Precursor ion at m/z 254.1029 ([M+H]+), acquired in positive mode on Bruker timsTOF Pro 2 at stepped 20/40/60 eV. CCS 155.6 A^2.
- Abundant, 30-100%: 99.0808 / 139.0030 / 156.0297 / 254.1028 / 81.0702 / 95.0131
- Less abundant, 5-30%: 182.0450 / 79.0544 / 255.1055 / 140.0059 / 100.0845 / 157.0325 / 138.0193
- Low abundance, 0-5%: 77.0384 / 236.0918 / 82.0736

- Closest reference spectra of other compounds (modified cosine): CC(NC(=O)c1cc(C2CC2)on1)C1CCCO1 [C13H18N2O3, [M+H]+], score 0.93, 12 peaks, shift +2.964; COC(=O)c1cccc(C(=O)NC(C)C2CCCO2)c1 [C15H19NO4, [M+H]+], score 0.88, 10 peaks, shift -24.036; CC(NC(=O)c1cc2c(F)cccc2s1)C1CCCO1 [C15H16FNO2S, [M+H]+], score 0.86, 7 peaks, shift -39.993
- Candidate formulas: C12H15NO5 (+2.4 ppm), C13H11N5O (-2.9 ppm), C10H17F2NO2S (+3.2 ppm); 11 CHNOPSFCl formulas within 10 ppm
- Suggest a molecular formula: C12H15NO5
- Proposed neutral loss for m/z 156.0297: C6H10O
- Present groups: carboxylic acid; amide; furan
- Known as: 5-{[1-(oxolan-2-yl)ethyl]carbamoyl}furan-2-carboxylic acid
- Structure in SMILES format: CC(NC(=O)c1ccc(C(=O)O)o1)C1CCCO1
